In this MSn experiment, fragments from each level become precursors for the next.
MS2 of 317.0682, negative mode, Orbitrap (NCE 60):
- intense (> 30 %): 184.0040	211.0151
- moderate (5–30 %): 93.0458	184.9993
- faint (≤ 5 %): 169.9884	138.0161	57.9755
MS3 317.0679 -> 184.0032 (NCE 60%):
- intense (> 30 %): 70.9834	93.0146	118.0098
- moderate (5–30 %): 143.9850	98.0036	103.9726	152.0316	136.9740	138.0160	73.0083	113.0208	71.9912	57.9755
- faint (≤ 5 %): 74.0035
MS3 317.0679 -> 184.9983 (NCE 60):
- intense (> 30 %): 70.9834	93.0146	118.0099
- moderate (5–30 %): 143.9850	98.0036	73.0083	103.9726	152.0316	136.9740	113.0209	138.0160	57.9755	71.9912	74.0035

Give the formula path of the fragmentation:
C15H11F2N4S- -(C7H7N3)-> C8H4F2NS-
C15H11F2N4S- -(C8H8N2)-> C7H3F2N2S-
How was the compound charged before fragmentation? [M-H]-
Provide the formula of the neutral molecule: C15H12F2N4S
Best-matching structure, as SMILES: Fc1cc(F)c2nc(NC3CN(c4ccccn4)C3)sc2c1
